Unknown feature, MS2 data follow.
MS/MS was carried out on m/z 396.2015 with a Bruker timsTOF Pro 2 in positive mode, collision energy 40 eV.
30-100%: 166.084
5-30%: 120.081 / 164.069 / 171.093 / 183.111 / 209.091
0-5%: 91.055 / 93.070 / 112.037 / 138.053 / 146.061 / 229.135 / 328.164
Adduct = [M+H]+
Formula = C19H24F3N5O
Smiles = O=C(NCc1ccc(Cn2cccn2)cc1)NC1CCN(CC(F)(F)F)CC1
